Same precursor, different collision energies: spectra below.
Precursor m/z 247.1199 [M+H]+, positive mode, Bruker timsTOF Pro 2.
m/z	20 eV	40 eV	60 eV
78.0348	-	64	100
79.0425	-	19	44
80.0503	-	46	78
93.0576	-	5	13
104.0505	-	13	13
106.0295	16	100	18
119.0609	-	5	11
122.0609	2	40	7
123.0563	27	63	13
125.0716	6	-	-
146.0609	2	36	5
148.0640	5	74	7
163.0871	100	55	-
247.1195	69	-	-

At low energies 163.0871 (C9H11N2O+) dominates the spectrum; 78.0348 (C5H4N+) does so at high energies.
1. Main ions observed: 163.0871 C9H11N2O+; 148.0640 C8H8N2O+; 146.0609 C9H8NO+; 123.0563 C6H7N2O+; 119.0609 C7H7N2+; 106.0295 C6H4NO+; 80.0503 C5H6N+; 79.0425 C5H5N+
2. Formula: C12H14N4O2
3. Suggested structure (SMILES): Cc1nc(C(C)(C)NC(=O)c2cccnc2)no1
4. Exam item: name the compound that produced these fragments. N-[2-(5-methyl-1,2,4-oxadiazol-3-yl)propan-2-yl]pyridine-3-carboxamide
